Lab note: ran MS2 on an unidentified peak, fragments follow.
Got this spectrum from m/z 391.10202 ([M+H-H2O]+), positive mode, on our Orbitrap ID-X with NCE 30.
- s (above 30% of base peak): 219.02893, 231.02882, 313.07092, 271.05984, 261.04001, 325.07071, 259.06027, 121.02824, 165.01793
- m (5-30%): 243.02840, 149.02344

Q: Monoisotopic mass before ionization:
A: 408.1056
Q: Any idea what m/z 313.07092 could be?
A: C17H13O6+
Q: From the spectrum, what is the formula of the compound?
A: C19H20O10
Q: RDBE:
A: 10
Q: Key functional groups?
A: ketone; phenol; alcohol; benzene ring
Q: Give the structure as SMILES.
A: O=C(c1ccc(O)cc1)c1c(O)cc(O)c(C2OC(CO)C(O)C(O)C2O)c1O
Q: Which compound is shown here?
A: Iriflophenone 3-C-glucoside
Q: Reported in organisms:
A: Aquilaria sinensis
